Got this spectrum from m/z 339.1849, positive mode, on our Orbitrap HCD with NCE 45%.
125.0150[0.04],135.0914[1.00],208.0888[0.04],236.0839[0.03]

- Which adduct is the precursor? [M+H]+
- Neutral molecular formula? C16H26N4O2S
- Determine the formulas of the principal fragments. 135.0914 C8H11N2+
- Structural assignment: Cn1nc2c(c1CN1CCCN(S(=O)(=O)C3CC3)CC1)CCC2
